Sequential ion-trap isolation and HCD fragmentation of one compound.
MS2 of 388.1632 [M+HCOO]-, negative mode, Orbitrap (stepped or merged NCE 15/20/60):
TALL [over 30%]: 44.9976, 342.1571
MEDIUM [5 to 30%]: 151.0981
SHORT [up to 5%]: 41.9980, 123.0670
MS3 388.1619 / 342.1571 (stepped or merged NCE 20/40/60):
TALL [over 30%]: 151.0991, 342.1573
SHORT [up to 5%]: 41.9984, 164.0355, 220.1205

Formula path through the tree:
C18H22N5O5-, minus CH2O2 gives C17H20N5O3-
Formula	C17H21N5O3
Smiles	CCNc1cc(NCCNC(=O)c2ccc3c(c2)OCO3)nc(C)n1
